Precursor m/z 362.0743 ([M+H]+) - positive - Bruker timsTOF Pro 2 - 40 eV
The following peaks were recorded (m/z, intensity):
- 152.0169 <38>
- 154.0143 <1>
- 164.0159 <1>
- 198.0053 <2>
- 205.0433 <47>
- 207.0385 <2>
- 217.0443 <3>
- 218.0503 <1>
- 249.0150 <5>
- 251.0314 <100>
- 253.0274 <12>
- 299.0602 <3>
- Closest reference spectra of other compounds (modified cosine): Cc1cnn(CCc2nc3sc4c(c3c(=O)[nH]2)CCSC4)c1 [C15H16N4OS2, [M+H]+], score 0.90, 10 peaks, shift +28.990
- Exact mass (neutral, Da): 361.0667
- Formulas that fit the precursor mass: C15H15N5O2S2 (+0.8 ppm), C11H20FNO7S2 (+1.4 ppm), C12H16FN5O3S2 (-2.3 ppm), C14H11N5O7 (+3.3 ppm), C14H20Cl2F3NS (+6.8 ppm); 126 CHNOPSFCl formulas within 10 ppm
- Assigned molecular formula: C15H15N5O2S2
- Major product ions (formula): 251.0314 C11H11N2OS2+, 249.0150 C11H9N2OS2+, 205.0433 C10H9N2OS+
- Best-matching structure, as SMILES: O=C(N)c1cnn(CCc2nc3sc4c(c3c(=O)[nH]2)CCSC4)c1
